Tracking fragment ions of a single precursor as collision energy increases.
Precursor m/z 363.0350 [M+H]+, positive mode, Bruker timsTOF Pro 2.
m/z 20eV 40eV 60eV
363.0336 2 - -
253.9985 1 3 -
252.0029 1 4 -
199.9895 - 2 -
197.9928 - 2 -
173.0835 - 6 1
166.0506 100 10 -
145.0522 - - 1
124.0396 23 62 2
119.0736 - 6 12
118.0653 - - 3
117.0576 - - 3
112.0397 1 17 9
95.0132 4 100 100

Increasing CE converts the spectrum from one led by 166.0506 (C8H8NO3+) to one led by 95.0132 (C5H3O2+).
Q: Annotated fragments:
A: 166.0506 C8H8NO3+; 124.0396 C6H6NO2+; 119.0736 C8H9N+; 112.0397 C5H6NO2+; 95.0132 C5H3O2+
Q: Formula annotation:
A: C16H15BrN2O3
Q: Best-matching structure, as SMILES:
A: O=C(NCCC(=O)N1CCc2cc(Br)ccc21)c1ccco1
